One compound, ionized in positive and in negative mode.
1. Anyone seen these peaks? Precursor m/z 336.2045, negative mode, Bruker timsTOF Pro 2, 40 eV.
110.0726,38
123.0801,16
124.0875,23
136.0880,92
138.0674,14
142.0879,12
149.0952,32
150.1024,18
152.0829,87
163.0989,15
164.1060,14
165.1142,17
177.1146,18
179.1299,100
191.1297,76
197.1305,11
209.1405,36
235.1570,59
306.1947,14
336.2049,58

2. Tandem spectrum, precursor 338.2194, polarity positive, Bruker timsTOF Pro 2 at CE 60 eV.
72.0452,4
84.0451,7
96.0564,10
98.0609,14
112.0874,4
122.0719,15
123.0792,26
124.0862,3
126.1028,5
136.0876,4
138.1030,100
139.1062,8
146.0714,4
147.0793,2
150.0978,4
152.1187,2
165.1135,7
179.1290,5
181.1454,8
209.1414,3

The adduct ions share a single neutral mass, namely 337.2118 from 336.2045 as [M-H]-; 337.2121 from 338.2194 as [M+H]+.
formula	C16H27N5O3
fragments	from the [M-H]- precursor, 235.1570 C12H19N4O-; 191.1297 C10H15N4-; 179.1299 C9H15N4-; 152.0829 C7H10N3O-; 136.0880 C7H10N3-
smiles	n1c(C(C)C)n[nH]c1C1CN(CC(=O)NC2CCOCC2)CCO1
name	N-(oxan-4-yl)-2-{2-[3-(propan-2-yl)-1H-1,2,4-triazol-5-yl]morpholin-4-yl}acetamide
